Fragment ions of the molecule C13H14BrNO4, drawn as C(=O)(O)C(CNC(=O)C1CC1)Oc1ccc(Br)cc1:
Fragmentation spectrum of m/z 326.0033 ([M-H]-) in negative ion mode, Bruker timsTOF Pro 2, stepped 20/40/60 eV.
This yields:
78.9196 (27), 83.0506 (8), 84.0459 (28), 85.0302 (5), 110.0615 (30), 154.0506 (100), 170.9450 (76), 326.0031 (35)
CCS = 171.8
